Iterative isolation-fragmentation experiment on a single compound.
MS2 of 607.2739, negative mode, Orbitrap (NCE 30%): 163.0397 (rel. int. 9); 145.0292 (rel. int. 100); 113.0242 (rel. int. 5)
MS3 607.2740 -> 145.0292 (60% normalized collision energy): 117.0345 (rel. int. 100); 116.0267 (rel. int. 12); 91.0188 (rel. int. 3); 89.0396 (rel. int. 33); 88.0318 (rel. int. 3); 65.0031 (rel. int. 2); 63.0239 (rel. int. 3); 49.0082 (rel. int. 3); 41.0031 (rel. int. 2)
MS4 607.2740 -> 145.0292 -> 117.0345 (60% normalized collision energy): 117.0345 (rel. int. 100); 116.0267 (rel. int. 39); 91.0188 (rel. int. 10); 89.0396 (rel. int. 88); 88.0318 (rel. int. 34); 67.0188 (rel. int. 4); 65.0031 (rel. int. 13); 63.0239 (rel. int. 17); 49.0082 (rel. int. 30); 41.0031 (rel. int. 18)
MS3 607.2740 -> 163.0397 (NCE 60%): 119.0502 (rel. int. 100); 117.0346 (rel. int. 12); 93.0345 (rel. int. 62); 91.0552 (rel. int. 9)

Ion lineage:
C31H43O12- -(C22H38O10)-> C9H5O2- -(CO)-> C8H5O-
C31H43O12- -(C22H36O9)-> C9H7O3-
1. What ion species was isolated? [M-H]-
2. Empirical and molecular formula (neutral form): C31H44O12
3. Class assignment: Terpene glycosides
4. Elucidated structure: O=C(C=Cc1ccc(O)cc1)OC1C(CO)OC(OCC=C(C)CCC=C(C)C)C(O)C1OC1OC(C)C(O)C(O)C1O
5. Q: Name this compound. ligurobustoside C
6. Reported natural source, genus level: Ligustrum
